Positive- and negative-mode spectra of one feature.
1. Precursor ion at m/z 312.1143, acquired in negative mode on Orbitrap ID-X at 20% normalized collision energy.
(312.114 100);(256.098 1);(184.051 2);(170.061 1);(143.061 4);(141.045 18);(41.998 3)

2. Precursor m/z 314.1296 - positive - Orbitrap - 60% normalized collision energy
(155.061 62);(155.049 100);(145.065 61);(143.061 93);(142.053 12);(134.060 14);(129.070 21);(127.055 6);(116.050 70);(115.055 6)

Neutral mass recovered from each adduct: 313.1216 from 312.1143 as [M-H]-; 313.1223 from 314.1296 as [M+H]+.
{"formula": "C20H15N3O", "fragments": "from the [M+H]+ precursor, 155.049 C11H7O+, 143.061 C9H7N2+, 142.053 C9H6N2+, 129.070 C10H9+, 116.050 C8H6N+", "smiles": "O=C(NN=Cc1c[nH]c2ccccc12)c1cccc2ccccc12"}
